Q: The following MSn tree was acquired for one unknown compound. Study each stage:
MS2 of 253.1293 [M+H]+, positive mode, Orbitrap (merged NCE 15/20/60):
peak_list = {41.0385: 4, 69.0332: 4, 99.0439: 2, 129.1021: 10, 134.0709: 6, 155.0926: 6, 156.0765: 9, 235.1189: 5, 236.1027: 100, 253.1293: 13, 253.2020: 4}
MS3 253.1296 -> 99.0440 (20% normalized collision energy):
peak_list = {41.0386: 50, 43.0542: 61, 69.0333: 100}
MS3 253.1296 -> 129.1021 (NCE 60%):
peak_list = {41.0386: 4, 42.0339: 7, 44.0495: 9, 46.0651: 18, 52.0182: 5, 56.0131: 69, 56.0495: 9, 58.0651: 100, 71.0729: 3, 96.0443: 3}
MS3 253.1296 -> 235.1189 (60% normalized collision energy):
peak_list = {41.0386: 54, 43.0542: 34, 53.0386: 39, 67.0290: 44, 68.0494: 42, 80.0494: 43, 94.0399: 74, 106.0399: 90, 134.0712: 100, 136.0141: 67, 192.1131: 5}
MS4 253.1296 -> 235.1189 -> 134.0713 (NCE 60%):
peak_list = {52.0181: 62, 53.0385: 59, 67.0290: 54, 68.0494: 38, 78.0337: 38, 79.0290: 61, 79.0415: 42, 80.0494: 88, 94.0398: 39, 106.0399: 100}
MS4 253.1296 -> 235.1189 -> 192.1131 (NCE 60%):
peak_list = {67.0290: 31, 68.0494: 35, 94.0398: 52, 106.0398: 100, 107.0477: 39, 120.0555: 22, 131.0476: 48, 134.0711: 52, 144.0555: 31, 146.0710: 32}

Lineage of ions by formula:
C11H17N4O3+ -(C6H10N4O)-> C5H7O2+
C11H17N4O3+ -(H2O)-> C11H15N4O2+ -(C4H7NO2)-> C7H8N3+
C11H17N4O3+ -(H2O)-> C11H15N4O2+ -(CHNO)-> C10H14N3O+
Q: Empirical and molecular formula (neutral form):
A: C11H16N4O3
Q: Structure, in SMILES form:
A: CCn1cc(NC(=O)C2CCOC2)c(C(N)=O)n1
